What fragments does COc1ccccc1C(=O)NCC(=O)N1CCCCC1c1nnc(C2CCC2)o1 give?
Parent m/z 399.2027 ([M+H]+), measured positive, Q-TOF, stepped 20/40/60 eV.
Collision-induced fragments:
high (over 30%): 84.081 [C5H10N+] 135.045 [C8H7O2+] 192.066 [C10H10NO3+]
mid (5 to 30%): 77.039 [C6H5+] 164.071 [C9H10NO2+] 208.145 [C11H18N3O+]
low (up to 5%): 92.026
Collision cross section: 198.4
